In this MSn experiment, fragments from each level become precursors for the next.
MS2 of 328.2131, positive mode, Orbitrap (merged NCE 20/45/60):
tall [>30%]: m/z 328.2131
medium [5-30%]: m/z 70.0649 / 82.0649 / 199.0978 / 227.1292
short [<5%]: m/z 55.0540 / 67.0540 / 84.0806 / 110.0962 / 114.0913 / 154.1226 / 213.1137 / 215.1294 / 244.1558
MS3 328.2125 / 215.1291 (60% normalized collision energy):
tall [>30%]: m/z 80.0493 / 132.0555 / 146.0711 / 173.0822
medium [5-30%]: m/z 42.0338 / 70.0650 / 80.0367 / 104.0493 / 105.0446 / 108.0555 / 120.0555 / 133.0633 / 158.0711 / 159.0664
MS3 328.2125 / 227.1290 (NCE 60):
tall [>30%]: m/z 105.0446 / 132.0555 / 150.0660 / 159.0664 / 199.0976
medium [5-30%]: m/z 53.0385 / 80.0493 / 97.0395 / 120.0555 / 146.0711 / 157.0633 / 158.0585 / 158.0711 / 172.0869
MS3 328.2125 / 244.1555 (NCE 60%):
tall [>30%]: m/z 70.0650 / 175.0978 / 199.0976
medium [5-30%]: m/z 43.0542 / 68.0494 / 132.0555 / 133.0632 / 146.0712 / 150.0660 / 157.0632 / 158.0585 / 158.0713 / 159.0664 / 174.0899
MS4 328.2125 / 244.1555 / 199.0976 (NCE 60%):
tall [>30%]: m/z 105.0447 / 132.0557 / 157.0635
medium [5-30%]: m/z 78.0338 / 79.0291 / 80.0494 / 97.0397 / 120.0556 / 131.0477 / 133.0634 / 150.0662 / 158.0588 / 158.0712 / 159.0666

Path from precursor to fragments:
C18H26N5O+, minus C6H11NO gives C12H15N4+
C18H26N5O+, minus C5H11NO gives C13H15N4+
C18H26N5O+, minus C5H8O gives C13H18N5+, minus C2H7N gives C11H11N4+
1. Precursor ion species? [M+H]+
2. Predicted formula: C18H25N5O
3. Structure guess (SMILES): c1cn2nc(C3CC3)cc2c(NC2CCN(C3CCOCC3)C2)n1
